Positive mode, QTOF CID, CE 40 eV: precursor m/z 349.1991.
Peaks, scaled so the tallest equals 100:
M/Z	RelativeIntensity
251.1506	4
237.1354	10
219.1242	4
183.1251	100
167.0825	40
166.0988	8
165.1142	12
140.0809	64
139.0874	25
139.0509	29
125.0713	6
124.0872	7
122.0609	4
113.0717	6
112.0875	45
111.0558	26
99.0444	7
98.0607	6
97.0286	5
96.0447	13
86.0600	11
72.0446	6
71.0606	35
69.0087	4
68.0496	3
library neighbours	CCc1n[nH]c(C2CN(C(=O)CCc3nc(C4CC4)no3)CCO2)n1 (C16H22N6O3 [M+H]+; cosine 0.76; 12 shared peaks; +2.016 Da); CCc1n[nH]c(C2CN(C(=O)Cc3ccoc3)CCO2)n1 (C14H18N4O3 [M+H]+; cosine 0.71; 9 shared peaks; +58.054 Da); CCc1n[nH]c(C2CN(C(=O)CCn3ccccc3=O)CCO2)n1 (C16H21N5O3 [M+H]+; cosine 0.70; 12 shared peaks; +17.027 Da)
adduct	[M+H]+
neutral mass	348.1910
formula	C16H24N6O3
smiles	CCc1n[nH]c(C2CN(C(=O)CCCc3nc(CC)no3)CCO2)n1
